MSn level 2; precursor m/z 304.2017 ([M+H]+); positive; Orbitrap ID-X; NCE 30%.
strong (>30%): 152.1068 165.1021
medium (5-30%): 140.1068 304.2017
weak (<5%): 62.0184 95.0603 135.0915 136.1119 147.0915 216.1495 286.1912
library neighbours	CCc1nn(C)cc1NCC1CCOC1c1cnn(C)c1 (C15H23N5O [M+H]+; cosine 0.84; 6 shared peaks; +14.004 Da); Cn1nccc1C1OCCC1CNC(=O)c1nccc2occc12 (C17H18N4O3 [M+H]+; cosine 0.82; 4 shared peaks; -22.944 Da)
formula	C17H25N3O2
groups	alcohol; tertiary amine; pyrrolidine; pyrazole
smiles	Cn1nccc1C1OCCC1CN1CC2CC3CC2C1C3O
